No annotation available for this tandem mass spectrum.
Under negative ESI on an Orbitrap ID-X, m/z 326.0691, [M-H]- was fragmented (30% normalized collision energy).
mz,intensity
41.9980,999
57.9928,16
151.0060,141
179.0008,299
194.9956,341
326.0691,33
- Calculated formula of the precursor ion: C17H13ClN3O2-
- Assigned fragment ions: 41.9980 CNO-
- The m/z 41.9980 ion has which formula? CNO-
- Identify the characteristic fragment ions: 41.9980 = cyanate
- Neutral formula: C17H14ClN3O2
- Propose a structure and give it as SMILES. Cc1ccc(-c2nonc2NC(=O)c2cccc(Cl)c2)cc1C
- Identify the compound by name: 3-chloro-N-[4-(3,4-dimethylphenyl)-1,2,5-oxadiazol-3-yl]benzamide
